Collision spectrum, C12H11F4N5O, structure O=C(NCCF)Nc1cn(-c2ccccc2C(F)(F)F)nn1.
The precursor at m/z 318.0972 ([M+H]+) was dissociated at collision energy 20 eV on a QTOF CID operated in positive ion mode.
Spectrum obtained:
(318.098, 76%) | (255.050, 36%) | (229.070, 2%) | (201.064, 42%) | (181.058, 100%)
(154.047, 4%)
